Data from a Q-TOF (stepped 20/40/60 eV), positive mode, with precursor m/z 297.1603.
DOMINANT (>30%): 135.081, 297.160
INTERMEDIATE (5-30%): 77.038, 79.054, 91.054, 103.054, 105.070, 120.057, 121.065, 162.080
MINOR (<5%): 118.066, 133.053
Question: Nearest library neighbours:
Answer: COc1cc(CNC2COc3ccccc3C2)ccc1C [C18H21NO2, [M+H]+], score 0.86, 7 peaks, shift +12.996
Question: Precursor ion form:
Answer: [M+H]+
Question: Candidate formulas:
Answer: C9H22FN6O2P (+1.5 ppm), C18H20N2O2 (+1.8 ppm), C13H26FO4P (-7.6 ppm), C12H25ClN2O4 (+9.2 ppm); 24 CHNOPSFCl formulas within 10 ppm
Question: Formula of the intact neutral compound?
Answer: C18H20N2O2
Question: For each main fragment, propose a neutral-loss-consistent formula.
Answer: 135.081 C9H11O+, 121.065 C8H9O+, 105.070 C8H9+, 91.054 C7H7+, 77.038 C6H5+
Question: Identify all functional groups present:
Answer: lactam, methoxy, aniline nitrogen, benzene ring
Question: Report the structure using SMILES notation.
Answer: c1c(NCc2ccc(C)c(OC)c2)ccc2c1CCNC2=O
